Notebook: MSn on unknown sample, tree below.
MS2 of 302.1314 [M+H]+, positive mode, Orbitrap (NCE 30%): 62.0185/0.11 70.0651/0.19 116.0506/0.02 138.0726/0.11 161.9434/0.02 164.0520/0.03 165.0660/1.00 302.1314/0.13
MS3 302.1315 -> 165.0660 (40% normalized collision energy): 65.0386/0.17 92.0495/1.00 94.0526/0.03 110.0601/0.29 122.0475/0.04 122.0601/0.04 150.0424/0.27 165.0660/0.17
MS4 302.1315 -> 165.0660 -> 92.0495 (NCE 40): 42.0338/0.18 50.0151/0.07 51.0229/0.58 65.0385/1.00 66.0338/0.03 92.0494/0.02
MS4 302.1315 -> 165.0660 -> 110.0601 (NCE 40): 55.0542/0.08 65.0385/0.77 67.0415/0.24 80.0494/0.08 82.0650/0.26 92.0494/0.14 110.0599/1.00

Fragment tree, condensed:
C13H18F2N3O3+ -(C5H9F2NO)-> C8H9N2O2+ -(C2H3NO2)-> C6H6N+
C13H18F2N3O3+ -(C5H9F2NO)-> C8H9N2O2+ -(C2HNO)-> C6H8NO+
FORMULA	C13H17F2N3O3
SMILES	COc1ccc(C)nc1NC(=O)N1CCC(OC(F)F)C1
